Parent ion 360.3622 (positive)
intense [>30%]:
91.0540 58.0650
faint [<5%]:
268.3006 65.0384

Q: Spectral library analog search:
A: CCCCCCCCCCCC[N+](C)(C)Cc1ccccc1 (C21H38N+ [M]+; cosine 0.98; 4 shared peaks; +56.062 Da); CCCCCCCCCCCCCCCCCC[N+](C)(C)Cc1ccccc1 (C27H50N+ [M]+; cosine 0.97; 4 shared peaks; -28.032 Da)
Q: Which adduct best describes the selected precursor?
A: [M]+
Q: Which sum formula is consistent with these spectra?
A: C25H46N+
Q: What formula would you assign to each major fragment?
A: 268.3006 C18H38N+, 91.0540 C7H7+, 58.0650 C3H8N+
Q: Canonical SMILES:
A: CCCCCCCCCCCCCCCC[N+](C)(C)Cc1ccccc1
Q: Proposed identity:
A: Cetalkonium
Q: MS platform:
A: Orbitrap ID-X
Q: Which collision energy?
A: NCE 60%
